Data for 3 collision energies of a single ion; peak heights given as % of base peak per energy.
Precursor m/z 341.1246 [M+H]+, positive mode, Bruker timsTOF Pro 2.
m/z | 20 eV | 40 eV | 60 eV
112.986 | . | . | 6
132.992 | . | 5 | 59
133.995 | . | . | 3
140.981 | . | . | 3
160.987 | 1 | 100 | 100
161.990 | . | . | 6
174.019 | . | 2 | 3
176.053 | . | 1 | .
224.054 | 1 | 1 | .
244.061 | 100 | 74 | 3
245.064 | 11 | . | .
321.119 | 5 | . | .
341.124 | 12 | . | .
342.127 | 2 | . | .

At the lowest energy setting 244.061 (C11H12F2NOS+) is the base peak; at the highest, 160.987 (C6H3F2OS+) is.
Question: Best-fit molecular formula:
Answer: C15H18F2N4OS
Question: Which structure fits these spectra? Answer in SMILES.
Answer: Cc1nc(C)n(CC2CCCN2C(=O)c2ccsc2C(F)F)n1
